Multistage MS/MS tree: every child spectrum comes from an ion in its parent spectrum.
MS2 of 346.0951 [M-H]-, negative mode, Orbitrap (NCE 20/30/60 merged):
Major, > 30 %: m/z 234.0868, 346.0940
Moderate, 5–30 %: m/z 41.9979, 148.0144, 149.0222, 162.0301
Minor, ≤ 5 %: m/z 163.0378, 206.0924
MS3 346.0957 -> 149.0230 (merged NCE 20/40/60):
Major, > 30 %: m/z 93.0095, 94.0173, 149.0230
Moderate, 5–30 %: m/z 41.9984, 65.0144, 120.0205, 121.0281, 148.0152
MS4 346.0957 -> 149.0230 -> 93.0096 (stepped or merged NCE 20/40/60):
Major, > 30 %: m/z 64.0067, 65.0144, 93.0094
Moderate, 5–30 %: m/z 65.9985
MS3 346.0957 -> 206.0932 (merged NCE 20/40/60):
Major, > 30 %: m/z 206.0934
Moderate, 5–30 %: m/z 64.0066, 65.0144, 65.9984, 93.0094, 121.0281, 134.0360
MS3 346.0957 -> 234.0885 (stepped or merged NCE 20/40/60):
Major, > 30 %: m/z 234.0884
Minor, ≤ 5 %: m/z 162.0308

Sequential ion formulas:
C17H17ClN3O3- -(C11H14ClO)-> C6H3N3O2- -(C2H2NO)-> C4HN2O-
C17H17ClN3O3- -(C7H5ClO)-> C10H12N3O2-
C17H17ClN3O3- -(C6H5Cl)-> C11H12N3O3-
Q: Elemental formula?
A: C17H18ClN3O3
Q: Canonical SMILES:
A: O=C1NC2=C(C(=O)N(CC3CCCO3)C2)C(c2ccccc2Cl)N1
